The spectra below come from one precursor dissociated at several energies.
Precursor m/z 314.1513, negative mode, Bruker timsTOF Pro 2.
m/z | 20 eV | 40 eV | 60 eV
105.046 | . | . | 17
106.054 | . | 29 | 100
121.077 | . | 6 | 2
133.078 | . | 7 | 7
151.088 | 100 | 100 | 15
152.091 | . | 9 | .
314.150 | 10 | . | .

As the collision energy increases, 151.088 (C8H11N2O-) gives way to 106.054 (C6H6N2-) as the dominant ion.
ADDUCT: [M-H]-
FRAGMENTS: 151.088 C8H11N2O-; 106.054 C6H6N2-; 105.046 C6H5N2-
FORMULA: C17H21N3O3
SMILES: C1(C(=O)NCc2cccc(CO)c2)CCCOC1c1cn[nH]c1
NAME: (2R,3R)-N-{[3-(hydroxymethyl)phenyl]methyl}-2-(1H-pyrazol-4-yl)oxane-3-carboxamide
